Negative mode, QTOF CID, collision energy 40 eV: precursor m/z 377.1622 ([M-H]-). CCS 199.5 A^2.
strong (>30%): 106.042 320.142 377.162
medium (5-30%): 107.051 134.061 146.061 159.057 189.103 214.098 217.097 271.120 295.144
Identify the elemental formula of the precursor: C21H21N4O3-. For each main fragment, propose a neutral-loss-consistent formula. 295.144 C18H19N2O2-, 271.120 C14H15N4O2-, 217.097 C12H13N2O2-, 189.103 C11H13N2O-, 159.057 C9H7N2O-, 146.061 C9H8NO-, 134.061 C8H8NO-, 107.051 C7H7O-. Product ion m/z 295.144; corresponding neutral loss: C3H2N2O. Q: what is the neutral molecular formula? C21H22N4O3. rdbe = 13. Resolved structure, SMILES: Cc1nnc(-c2cccc(C(=O)N3CCN(Cc4cccc(O)c4)CC3)c2)o1.
